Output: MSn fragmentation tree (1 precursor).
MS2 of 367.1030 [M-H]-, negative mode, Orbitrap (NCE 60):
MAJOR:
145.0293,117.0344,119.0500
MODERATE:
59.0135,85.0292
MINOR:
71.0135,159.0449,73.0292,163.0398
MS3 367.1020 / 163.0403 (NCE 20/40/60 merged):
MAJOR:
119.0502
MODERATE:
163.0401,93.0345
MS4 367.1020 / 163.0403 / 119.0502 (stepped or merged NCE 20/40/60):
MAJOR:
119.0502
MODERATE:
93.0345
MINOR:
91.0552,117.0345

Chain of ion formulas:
C17H19O9-, minus C8H12O6 gives C9H7O3-, minus CO2 gives C8H7O-
Which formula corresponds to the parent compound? C17H20O9
SMILES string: C1(O)C(CO)OC(O)C(OC(=O)C=Cc2ccc(O)cc2)C1OC(C)=O
